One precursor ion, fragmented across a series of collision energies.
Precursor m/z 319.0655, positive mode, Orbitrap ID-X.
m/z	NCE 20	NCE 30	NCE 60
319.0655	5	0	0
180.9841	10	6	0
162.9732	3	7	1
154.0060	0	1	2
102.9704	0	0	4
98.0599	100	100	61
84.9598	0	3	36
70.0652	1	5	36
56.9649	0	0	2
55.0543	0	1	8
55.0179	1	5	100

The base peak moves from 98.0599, C5H8NO+, at the lowest energy to 55.0179, C3H3O+, at the highest.
ADDUCT: [M+H]+
FRAGMENTS: 98.0599 C5H8NO+; 70.0652 C4H8N+; 55.0179 C3H3O+
FORMULA: C13H13ClF2N2O3
SMILES: O=C1CCCC(C(=O)Nc2ccc(Cl)cc2OC(F)F)N1
